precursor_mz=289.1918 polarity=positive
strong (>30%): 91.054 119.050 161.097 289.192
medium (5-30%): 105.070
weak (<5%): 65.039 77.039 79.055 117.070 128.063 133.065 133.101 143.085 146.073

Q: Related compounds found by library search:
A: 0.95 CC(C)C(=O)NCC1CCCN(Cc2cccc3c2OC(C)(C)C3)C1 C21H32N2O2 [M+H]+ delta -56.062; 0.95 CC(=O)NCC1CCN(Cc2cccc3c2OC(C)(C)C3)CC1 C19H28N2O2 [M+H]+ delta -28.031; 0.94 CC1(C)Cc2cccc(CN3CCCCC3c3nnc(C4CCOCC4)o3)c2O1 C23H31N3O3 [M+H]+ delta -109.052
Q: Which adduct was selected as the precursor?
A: [M+H]+
Q: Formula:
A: C17H24N2O2
Q: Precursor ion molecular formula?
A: C17H25N2O2+
Q: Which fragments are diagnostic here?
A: 91.054 = benzyl/tropylium
Q: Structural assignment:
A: CC1(C)Cc2cccc(CN3CCCC(C(N)=O)C3)c2O1
Q: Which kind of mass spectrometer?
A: Bruker timsTOF Pro 2
Q: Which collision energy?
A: 20/40/60 eV combined
Q: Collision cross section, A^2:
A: 167.8
